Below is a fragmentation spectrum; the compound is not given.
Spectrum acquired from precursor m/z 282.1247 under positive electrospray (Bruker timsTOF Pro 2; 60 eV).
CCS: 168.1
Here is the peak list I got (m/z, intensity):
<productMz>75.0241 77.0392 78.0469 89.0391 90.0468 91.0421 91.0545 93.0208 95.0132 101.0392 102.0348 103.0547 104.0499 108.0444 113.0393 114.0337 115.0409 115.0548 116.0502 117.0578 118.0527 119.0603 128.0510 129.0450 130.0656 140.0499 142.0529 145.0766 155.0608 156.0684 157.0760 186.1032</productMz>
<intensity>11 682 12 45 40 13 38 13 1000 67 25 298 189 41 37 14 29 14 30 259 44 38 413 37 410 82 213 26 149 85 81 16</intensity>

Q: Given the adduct [M+H]+, what is the neutral mass? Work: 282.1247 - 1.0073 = 281.1174 Da.
Accurate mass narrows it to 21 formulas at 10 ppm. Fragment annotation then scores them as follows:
C13H16FN3O3 -0.5 ppm, 94%
C7H17FN7O2P +3.2 ppm, 94%
C16H15N3O2 +3.5 ppm, 99%
C11H16ClN7 +6.6 ppm, 94%
C13H19N3O2S -8.4 ppm, 94%
The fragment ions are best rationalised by C16H15N3O2 (delta +3.5 ppm, RDBE 11).
Fragment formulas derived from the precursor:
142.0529 C9H6N2+, loss of C7H10NO2
130.0656 C9H8N+, loss of C7H8N2O2
128.0510 C9H6N+, loss of C7H10N2O2
117.0578 C8H7N+, loss of C8H9N2O2
104.0499 C7H6N+, loss of C9H10N2O2
89.0391 C7H5+, loss of C9H11N3O2
77.0392 C6H5+, loss of C10H11N3O2; phenyl
Hence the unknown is O=C(NCc1nc2c(C)cccc2[nH]1)c1cccc(O)c1, corresponding to C16H15N3O2.
